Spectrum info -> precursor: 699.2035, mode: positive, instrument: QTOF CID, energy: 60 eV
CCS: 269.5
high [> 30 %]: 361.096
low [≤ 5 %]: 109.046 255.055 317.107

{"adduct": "[2M+Na]+", "neutral_mass": "338.1067", "precursor_ion": "C38H30F2N4NaO6+", "formula": "C19H15FN2O3", "rdbe": "13", "groups": "ester; benzene ring; aryl fluoride", "name": "(2-fluorophenyl)methyl 6-methyl-4-oxo-1-phenyl-1,4-dihydropyridazine-3-carboxylate", "smiles": "c1cccc(-n2nc(C(=O)OCc3ccccc3F)c(=O)cc2C)c1"}
